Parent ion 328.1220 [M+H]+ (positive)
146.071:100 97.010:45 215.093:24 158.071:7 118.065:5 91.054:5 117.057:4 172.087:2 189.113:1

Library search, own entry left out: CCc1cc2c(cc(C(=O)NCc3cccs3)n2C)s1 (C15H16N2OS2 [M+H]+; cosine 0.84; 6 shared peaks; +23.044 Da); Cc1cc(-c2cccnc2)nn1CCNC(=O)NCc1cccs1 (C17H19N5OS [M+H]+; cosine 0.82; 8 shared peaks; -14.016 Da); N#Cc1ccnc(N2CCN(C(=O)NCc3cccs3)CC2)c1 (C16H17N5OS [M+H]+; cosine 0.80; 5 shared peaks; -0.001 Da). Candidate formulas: C15H19ClFN3O2 (-0.8 ppm), C16H17N5OS (-2.0 ppm), C8H19ClFN9S (-2.9 ppm), C10H19ClF5N3O (+3.2 ppm); 23 CHNOPSFCl formulas within 5 ppm. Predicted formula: C16H17N5OS. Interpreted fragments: 215.093 C11H11N4O+, 158.071 C9H8N3+, 146.071 C8H8N3+, 97.010 C5H5S+. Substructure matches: urea; pyridine; thiophene; pyrazole. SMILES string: C(CNC(=O)NCc1cccs1)n1cc(-c2ccncc2)cn1. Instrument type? Orbitrap ID-X. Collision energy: 60% (normalized).
